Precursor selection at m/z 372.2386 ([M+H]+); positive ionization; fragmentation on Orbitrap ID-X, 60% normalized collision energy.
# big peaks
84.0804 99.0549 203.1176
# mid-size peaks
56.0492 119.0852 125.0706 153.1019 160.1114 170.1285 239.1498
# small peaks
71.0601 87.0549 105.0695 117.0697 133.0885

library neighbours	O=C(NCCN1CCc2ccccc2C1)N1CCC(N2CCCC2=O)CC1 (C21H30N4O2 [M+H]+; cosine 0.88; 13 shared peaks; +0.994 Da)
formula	C20H29N5O2
fragments	203.1176 C12H15N2O+, 153.1019 C8H13N2O+, 119.0852 C9H11+, 99.0549 C4H7N2O+, 84.0804 C5H10N+
diagnostic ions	84.0804 = tetrahydropyridinium (piperidine type)
smiles	c1cccc2c1CCN(CCNC(=O)N1CCC(N3CCNC3=O)CC1)C2
